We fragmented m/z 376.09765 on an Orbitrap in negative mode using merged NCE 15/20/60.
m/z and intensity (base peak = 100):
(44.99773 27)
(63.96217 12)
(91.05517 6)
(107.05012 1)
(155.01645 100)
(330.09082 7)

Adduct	[M+HCOO]-
Formula	C16H17N3O3S
Smiles	Cc1ccc(S(=O)(=O)N2c3ccccc3NCC2C(N)=O)cc1
